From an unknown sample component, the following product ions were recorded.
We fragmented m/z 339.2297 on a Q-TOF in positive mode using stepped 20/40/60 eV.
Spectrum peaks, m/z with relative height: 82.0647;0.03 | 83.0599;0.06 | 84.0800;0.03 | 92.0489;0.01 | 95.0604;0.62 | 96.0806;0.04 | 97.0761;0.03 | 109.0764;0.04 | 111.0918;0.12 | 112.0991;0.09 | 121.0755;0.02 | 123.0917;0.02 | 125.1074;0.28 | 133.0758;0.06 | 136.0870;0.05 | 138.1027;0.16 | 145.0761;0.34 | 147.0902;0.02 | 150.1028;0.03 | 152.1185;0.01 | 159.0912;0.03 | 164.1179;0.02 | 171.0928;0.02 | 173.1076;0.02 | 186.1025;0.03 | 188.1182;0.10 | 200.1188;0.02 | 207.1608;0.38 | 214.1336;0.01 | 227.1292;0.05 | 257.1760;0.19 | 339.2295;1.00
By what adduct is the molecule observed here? [M+H]+. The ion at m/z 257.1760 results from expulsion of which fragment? C4H6N2. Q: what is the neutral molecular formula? C19H26N6. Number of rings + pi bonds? 10. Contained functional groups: tertiary amine; benzene ring; imidazole. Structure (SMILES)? Cn1ccnc1CN1CCCN(Cc2nc3ccccc3n2C)CC1.
